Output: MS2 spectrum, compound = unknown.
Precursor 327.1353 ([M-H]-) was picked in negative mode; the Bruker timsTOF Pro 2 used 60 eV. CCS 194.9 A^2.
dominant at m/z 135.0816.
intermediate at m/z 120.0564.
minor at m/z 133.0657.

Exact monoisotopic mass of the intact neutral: 328.1423. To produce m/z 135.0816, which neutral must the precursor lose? C9H8N2O3. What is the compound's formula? C18H20N2O4. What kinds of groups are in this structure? carboxylic acid; amide; benzene ring; pyridine. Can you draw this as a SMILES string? CC(C)c1ccccc1OCCNC(=O)c1ccc(C(=O)O)nc1.
